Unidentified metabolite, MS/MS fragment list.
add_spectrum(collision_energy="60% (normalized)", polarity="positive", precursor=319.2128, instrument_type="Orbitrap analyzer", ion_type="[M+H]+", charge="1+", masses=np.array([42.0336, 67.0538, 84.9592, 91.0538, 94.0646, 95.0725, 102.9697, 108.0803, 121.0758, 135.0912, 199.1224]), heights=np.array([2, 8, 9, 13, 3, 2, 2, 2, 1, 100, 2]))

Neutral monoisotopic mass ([M+H]+): 319.2128 - 1.0073 = 318.2055 Da
formula_candidates=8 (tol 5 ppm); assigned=C17H26N4O2; error=-0.2 ppm; rdbe=7
Breaking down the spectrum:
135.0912 C8H11N2+, loss of C9H16N2O2
94.0646 C6H8N+, loss of C11H19N3O2
Matched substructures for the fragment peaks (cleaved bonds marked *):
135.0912 *Cc1c2c(nn1C)CCC2
Solution: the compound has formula C17H26N4O2 and SMILES Cn1nc2c(c1CN1CCOC(C(=O)N3CCCC3)C1)CCC2.
